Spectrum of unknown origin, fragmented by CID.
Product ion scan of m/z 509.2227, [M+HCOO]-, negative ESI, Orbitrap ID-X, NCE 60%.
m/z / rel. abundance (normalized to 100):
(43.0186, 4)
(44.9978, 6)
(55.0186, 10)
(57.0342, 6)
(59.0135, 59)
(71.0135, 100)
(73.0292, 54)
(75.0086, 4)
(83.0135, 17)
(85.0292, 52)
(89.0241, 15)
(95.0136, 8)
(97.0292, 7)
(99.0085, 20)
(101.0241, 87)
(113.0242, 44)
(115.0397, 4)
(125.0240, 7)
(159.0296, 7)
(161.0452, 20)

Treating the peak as [M+HCOO]- leaves a neutral of 509.2227 - 44.9982 = 464.2245 Da.
92 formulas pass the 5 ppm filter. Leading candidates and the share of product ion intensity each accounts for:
C18H28N10O5 +0.2 ppm, 100%
C22H37FO7S +0.2 ppm, 100%
C21H36O11 -2.7 ppm, 100%
Coverage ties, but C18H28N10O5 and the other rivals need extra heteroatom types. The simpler C21H36O11 is right (-2.7 ppm; RDBE 4).
Formulas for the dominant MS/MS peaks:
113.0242 C5H5O3-, loss of C17H32O10; hexuronic-acid or hexose ring fragment
101.0241 C4H5O3-, loss of C18H32O10
99.0085 C4H3O3-, loss of C18H34O10
85.0292 C4H5O2-, loss of C18H32O11
73.0292 C3H5O2-, loss of C19H32O11
71.0135 C3H3O2-, loss of C19H34O11
59.0135 C2H3O2-, loss of C20H34O11; acetate or sugar cross-ring ion
Fragment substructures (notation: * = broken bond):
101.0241 *C1OCC(*)(O)C1O
99.0085 *C1OCC(*)(O)C1O
73.0292 *CC(*)(O)CO
71.0135 *CC(*)(O)CO
The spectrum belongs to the C21H36O11 compound C1(C)(C)C2CC(OC3OC(COC4OCC(O)(CO)C4O)C(O)C(O)C3O)C1(C)CC2O.
Any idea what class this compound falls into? Prenol lipids / Terpene glycosides
